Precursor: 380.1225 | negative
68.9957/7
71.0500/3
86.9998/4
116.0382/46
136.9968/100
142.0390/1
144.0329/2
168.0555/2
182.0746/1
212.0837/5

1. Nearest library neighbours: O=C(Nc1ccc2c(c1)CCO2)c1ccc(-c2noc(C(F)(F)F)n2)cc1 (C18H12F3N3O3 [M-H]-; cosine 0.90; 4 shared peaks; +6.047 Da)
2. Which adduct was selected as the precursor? [M-H]-
3. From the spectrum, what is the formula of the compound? C18H18F3N3O3
4. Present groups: amide, benzene ring, trifluoromethyl
5. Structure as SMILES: CC1(C)C(NC(=O)c2ccc(-c3noc(C(F)(F)F)n3)cc2)C2CCOC21
6. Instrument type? Bruker timsTOF Pro 2
7. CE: 60 eV
8. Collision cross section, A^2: 192.3
